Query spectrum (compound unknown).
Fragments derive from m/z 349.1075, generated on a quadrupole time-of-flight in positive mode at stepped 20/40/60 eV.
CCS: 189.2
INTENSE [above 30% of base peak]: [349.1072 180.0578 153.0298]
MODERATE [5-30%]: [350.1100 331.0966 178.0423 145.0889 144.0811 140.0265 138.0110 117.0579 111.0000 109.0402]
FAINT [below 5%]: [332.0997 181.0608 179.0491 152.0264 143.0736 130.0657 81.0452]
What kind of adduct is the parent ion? [M+H]+
Which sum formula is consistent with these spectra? C16H17ClN4O3
Enter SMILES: Cn1nc(C(=O)O)cc1C(=O)NC1CCN(c2cccc(Cl)c2)C1
